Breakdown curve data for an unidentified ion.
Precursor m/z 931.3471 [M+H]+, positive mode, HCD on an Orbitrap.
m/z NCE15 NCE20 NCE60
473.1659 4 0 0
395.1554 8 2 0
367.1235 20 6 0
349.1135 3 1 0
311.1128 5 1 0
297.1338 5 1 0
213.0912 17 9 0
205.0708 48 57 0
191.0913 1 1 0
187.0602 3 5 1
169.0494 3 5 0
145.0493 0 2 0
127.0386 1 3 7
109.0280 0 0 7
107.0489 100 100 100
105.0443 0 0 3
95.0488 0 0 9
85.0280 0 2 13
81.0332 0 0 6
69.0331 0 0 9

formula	C42H58O23
smiles	CC(=O)OCC1OC(OC(CC(=O)OCc2ccc(OC3OC(CO)C(O)C(O)C3O)cc2)(CC(C)C)C(=O)OCc2ccc(OC3OC(CO)C(O)C(O)C3O)cc2)C(O)C(O)C1O
name	Gymnoside III
